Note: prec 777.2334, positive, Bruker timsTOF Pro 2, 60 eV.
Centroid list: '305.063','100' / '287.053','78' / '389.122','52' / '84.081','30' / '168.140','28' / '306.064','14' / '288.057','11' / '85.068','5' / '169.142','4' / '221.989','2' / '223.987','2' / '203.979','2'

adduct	[2M+H]+
formula	C16H24N2O5S2
groups	carboxylic acid; amide; sulfonamide; piperidine; thiophene
name	3-{[1-(2,2-dimethylpropanoyl)piperidin-4-yl]sulfamoyl}-4-methylthiophene-2-carboxylic acid
smiles	Cc1csc(C(=O)O)c1S(=O)(=O)NC1CCN(C(=O)C(C)(C)C)CC1
